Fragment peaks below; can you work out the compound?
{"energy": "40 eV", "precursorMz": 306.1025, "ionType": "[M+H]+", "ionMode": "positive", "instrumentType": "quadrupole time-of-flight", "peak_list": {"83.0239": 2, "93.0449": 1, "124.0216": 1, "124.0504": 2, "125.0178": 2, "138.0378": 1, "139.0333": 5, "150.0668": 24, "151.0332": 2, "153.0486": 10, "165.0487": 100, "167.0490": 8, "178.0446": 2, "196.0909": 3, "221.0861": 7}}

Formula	C13H15N5O2S
Smiles	Cc1nc(C(=O)N(C)Cc2c(C)nc3sc(C)cn23)no1
